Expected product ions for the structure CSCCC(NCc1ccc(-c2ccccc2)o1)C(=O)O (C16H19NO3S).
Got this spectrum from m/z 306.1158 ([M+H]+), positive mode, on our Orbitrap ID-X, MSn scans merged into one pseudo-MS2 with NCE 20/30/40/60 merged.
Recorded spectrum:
**strong [>30%]** 128.0619 [C10H8+] 157.0646 [C11H9O+]
**medium [5-30%]** 51.0229 [C4H3+] 77.0384 [C6H5+] 95.0490 102.0463 105.0333 129.0697 [C10H9+] 144.0806 [C10H10N+] 155.0601
**weak [<5%]** 78.0463 [C6H6+] 79.0177 [C5H3O+] 127.0541 [C10H7+] 143.0728 [C10H9N+] 145.0647 [C10H9O+]
